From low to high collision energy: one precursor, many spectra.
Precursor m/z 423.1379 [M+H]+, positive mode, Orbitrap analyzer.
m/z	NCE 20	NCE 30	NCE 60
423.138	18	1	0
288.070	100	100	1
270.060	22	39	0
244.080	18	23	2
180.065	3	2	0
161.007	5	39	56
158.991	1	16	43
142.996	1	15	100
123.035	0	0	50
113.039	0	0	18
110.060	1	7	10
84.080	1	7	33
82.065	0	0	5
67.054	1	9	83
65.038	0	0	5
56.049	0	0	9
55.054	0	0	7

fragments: 270.060 C12H13FNO3S+; 244.080 C11H15FNO2S+; 161.007 C6H6FO2S+; 158.991 C6H4FO2S+; 142.996 C6H4FOS+; 84.080 C5H10N+; 67.054 C5H7+
formula: C20H23FN2O5S
smiles: COc1cccc(NC(=O)N2CCC(S(=O)(=O)c3ccc(F)cc3)CC2)c1OC
